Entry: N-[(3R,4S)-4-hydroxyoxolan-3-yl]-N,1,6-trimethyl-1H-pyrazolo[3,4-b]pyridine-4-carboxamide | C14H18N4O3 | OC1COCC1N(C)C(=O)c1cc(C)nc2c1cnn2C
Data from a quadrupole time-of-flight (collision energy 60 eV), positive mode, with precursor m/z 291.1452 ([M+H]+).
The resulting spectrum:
77.0388 9
78.0341 13
79.0417 8
92.0496 18
94.0655 6
104.0503 13
105.0451 64
107.0611 8
117.0448 6
118.0528 6
119.0609 32
121.0765 10
132.0561 7
133.0659 24
146.0717 35
147.0795 100
161.0929 8
162.0993 9
164.0826 7
174.1031 15
